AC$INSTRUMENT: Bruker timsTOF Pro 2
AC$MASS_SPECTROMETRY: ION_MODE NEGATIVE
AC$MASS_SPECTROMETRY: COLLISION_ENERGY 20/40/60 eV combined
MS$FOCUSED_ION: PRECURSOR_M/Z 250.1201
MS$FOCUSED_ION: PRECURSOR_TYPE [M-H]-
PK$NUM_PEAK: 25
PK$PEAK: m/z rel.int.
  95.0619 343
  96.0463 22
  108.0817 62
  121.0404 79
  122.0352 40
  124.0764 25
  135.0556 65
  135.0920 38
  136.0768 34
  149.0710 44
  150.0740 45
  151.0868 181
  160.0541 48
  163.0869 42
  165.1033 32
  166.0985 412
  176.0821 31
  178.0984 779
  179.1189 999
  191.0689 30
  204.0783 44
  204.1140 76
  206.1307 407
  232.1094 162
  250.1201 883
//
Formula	C12H17N3O3
Smiles	CCn1cc(C(=O)N(C2CC2)C(C)C(=O)O)cn1
